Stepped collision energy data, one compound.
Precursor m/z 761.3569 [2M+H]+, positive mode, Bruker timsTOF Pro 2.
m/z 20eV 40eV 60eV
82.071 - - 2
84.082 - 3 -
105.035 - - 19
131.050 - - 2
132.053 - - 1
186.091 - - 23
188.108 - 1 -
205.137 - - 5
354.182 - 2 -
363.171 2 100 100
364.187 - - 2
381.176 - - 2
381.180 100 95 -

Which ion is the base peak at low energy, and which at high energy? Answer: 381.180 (C22H25N2O4+) and 363.171 (C22H23N2O3+), respectively.
fragments: 381.180 C22H25N2O4+, 363.171 C22H23N2O3+, 186.091 C12H12NO+, 105.035 C7H5O+
formula: C22H24N2O4
smiles: O=C(CCc1ccc(C(=O)O)cc1)NC1CCN(C(=O)c2ccccc2)CC1
